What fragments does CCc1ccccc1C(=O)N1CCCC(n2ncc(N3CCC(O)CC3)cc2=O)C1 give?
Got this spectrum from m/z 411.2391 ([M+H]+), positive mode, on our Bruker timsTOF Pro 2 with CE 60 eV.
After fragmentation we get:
77.0395/77 [C6H5+];79.0551/103 [C6H7+];91.0548/75 [C7H7+];103.0550/104 [C8H7+];105.0704/522 [C8H9+];115.0551/118 [C9H7+];133.0655/1000 [C9H9O+];196.1091/66 [C9H14N3O2+]
Ion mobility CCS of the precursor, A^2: 204.3
